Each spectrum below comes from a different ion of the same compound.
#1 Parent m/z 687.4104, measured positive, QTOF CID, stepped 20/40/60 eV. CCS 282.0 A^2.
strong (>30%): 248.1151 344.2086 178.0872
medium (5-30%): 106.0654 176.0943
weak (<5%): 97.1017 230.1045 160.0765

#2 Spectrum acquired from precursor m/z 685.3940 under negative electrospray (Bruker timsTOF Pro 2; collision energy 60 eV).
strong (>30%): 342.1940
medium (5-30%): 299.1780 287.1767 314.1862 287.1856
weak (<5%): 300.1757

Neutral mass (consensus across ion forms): 343.2016 from 687.4104 as [2M+H]+, 343.2006 from 685.3940 as [2M-H]-
formula: C18H25N5O2
fragments: from the [2M+H]+ precursor, 344.2086 C18H26N5O2+, 248.1151 C11H14N5O2+, 178.0872 C10H12NO2+, 176.0943 C8H10N5+, 106.0654 C7H8N+
smiles: CC(OC1CCCCCC1)C(=O)Nc1ccc(Cc2nnn[nH]2)cc1
